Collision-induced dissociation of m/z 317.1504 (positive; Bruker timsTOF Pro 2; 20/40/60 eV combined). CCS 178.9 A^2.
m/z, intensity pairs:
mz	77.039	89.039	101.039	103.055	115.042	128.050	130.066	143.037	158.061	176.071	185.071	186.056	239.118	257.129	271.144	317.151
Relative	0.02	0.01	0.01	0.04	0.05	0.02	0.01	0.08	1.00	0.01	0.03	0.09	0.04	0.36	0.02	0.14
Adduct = [M+H]+
Formula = C17H20N2O4
Smiles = COC(=O)C(NC(=O)c1ccc2cc(OC)ccc2n1)C(C)C
